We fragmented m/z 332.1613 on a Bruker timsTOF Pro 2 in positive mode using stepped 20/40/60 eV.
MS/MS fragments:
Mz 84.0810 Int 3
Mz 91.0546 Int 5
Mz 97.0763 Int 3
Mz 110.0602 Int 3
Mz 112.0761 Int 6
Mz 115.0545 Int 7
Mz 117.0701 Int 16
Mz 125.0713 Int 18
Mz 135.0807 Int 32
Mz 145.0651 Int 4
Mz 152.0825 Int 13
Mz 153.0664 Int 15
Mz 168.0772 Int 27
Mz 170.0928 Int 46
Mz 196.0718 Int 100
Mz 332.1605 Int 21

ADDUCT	[M+H]+
FORMULA	C17H21N3O4
SMILES	CC(O)(Cc1ccccc1)C(=O)N1CCC(c2n[nH]c(=O)o2)CC1
